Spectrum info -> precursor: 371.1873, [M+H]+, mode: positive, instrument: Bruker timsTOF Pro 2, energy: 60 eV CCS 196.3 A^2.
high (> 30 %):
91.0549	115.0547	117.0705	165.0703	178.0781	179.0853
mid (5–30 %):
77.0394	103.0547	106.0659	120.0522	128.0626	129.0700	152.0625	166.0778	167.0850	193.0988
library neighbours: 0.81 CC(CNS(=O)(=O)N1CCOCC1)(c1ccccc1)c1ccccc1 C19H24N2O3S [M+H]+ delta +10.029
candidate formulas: C20H23FN4O2 (-1.3 ppm), C23H22N4O (+1.8 ppm), C13H28FN4O5P (+5.1 ppm), C16H31FO6S (-6.8 ppm), C17H26F4O4 (+8.9 ppm); 61 CHNOPSFCl formulas within 10 ppm
formula: C23H22N4O
fragments: 179.0853 C14H11+, 167.0850 C13H11+, 166.0778 C13H10+, 165.0703 C13H9+, 117.0705 C9H9+, 115.0547 C9H7+, 91.0549 C7H7+, 77.0394 C6H5+
smiles: O=C(Cn1nnc2ccccc21)NCCC(c1ccccc1)c1ccccc1
